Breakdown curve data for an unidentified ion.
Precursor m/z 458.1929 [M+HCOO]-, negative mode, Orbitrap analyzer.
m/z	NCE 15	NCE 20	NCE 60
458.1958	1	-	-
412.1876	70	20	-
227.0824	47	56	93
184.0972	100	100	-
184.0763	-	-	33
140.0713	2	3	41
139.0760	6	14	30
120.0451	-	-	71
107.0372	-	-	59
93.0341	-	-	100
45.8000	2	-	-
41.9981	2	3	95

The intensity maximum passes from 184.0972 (C9H14NO3-) at low energy to 93.0341 (C6H5O-) at high energy.
MS2 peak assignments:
412.1876 C22H26N3O5-, 227.0824 C13H11N2O2-, 184.0972 C9H14NO3-, 184.0763 C12H10NO-, 140.0713 C7H10NO2-, 139.0760 C8H11O2-, 120.0451 C7H6NO-, 107.0372 C6H5NO-
Give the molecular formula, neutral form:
C22H27N3O5
Structure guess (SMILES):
NC(=O)c1ccccc1Oc1ccc(NC(=O)NC(CCO)C2CCOCC2)cc1
